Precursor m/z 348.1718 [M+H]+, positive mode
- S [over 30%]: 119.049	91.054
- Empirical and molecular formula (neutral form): C21H21N3O2
- Assign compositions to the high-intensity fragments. 119.049 C8H7O+, 91.054 C7H7+
- SMILES: Cc1ccccc1C(=O)N1CCC(C(=O)Nc2cccc(C#N)c2)CC1
- Molecule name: N-(3-cyanophenyl)-1-(2-methylbenzoyl)piperidine-4-carboxamide
- MS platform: Bruker timsTOF Pro 2
- Collision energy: 40 eV
- CCS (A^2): 192.0
